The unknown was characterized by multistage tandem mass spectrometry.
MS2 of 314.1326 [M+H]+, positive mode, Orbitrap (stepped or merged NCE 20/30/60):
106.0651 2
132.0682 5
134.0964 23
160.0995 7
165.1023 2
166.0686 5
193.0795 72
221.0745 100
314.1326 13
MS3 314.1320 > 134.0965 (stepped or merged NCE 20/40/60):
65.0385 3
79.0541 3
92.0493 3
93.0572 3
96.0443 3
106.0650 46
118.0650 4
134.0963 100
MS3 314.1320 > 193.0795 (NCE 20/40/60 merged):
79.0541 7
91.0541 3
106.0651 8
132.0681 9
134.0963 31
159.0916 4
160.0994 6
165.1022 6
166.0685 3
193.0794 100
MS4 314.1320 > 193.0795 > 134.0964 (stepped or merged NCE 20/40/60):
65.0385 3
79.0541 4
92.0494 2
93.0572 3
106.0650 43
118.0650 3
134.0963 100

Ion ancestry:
C17H20N3OS+ -(C7H7NO)-> C10H13N2S+ -(CHNS)-> C9H12N+
Proposed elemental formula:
C17H19N3OS
Top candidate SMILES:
N(C(=O)CSc1nc(C)c2c(n1)CCCC2)c1ccccc1
